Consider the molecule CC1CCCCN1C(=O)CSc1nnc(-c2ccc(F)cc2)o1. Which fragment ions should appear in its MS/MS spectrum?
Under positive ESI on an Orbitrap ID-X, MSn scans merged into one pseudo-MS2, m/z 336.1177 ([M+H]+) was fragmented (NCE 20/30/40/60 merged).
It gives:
-----
{336.1167, 37} "C16H19FN3O2S+"
{237.0127, 22} "C10H6FN2O2S+"
{177.0457, 51}
{172.0789, 33} "C8H14NOS+"
{125.0150, 17}
{123.0350, 50}
{123.0239, 100}
{121.0446, 21}
{113.0395, 35}
{100.1118, 42} "C6H14N+"
{98.0962, 45} "C6H12N+"
{55.0541, 20} "C4H7+"
-----
